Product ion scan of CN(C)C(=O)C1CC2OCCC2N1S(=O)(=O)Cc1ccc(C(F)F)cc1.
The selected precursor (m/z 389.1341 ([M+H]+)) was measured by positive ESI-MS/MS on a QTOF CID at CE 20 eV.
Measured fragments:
141.0516, 175 <C8H7F2+> | 183.1136, 63 | 231.0805, 556 | 233.0783, 42 | 252.1200, 1000 |
316.0819, 22 <C14H16F2NO3S+> | 325.1726, 342 | 389.1344, 973 <C17H23F2N2O4S+>
CCS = 176.9
